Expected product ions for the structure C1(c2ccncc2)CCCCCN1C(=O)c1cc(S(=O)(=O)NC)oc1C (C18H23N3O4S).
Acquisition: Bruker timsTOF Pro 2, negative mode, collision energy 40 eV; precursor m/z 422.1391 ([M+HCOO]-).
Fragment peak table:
64.9715;0.15
78.0337;0.13
93.9948;0.16
93.9975;1.00
94.0005;0.16
241.1370;0.70
283.1426;0.24
334.1201;0.13
Collision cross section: 190.6
